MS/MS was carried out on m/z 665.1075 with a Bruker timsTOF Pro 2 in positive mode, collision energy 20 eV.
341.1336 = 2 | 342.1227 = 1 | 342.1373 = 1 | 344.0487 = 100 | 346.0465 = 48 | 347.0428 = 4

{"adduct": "[2M+Na]+", "formula": "C16H16ClNO2S"}
